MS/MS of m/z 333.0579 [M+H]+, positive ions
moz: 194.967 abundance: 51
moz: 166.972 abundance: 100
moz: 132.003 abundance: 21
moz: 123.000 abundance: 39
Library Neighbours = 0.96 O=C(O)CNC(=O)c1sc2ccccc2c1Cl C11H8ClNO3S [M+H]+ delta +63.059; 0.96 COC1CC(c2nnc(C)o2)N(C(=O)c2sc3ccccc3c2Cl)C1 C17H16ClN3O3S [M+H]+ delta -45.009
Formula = C15H13ClN4OS
Fragments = 194.967 C9H4ClOS+, 166.972 C8H4ClS+, 132.003 C8H4S+
Smiles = Cc1nnc2n1CCN(C(=O)c1sc3ccccc3c1Cl)C2
Instrument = Bruker timsTOF Pro 2
Collision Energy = 60 eV
Ccs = 176.0
